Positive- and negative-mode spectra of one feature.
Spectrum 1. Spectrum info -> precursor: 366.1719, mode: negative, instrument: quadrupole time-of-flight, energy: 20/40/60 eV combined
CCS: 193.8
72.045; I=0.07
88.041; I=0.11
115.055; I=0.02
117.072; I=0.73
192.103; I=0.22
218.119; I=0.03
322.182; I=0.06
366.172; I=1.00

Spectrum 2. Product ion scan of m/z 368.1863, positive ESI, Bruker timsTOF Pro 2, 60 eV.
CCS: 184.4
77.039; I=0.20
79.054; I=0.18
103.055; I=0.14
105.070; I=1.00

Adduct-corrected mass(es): 367.1792 from 366.1719 as [M-H]-, 367.1790 from 368.1863 as [M+H]+.
FORMULA	C22H25NO4
FRAGMENTS	from the [M+H]+ precursor, 105.070 C8H9+, 103.055 C8H7+, 79.054 C6H7+, 77.039 C6H5+
SMILES	Cc1ccccc1COC(C)C(=O)N1CC(C(=O)O)C(c2ccccc2)C1
NAME	(3S,4R)-1-{2-[(2-methylphenyl)methoxy]propanoyl}-4-phenylpyrrolidine-3-carboxylic acid
